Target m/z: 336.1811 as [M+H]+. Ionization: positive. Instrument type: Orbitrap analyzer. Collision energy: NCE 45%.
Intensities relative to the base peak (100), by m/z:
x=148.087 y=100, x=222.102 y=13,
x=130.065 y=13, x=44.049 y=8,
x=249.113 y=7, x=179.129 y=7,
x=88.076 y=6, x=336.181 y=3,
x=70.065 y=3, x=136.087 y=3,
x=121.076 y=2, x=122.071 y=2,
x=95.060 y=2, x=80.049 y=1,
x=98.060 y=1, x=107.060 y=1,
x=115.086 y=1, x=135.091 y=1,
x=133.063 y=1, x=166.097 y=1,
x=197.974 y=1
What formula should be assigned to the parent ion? C19H22N5O+. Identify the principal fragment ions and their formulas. 222.102 C14H12N3+, 179.129 C9H15N4+, 148.087 C8H10N3+, 130.065 C9H8N+, 44.049 C2H6N+. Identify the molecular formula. C19H21N5O. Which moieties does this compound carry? amide, aniline nitrogen, benzene ring, indole. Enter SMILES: Cc1ccc(N2CC(N(C)C(=O)Cc3c[nH]c4ccccc34)C2)nn1. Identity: 2-(1H-indol-3-yl)-N-methyl-N-[1-(6-methylpyridazin-3-yl)azetidin-3-yl]acetamide.
